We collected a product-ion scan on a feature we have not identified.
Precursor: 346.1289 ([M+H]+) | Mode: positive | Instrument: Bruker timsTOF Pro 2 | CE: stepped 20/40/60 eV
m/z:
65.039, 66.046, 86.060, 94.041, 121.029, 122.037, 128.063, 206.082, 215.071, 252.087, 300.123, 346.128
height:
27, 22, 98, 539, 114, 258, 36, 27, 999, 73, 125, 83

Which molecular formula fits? C18H19NO6
SMILES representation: Cc1oc(C(=O)N2CCOCC2C(=O)O)cc1COc1ccccc1
